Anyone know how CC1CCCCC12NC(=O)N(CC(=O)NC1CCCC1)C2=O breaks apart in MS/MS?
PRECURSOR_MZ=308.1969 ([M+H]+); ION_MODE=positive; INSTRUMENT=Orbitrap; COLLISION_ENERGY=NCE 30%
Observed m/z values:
big peaks (30-100%) | 195.1129 [C10H15N2O2+] 213.1235 222.1239 [C11H16N3O2+] 167.1181 [C9H15N2O+] 308.1972 [C16H26N3O3+] 223.1080 [C11H15N2O3+] 86.0964 [C5H12N+]
mid-size peaks (5-30%) | 240.1344 [C11H18N3O3+]
small peaks (0-5%) | 69.0698 [C5H9+] 124.1122 [C8H14N+]
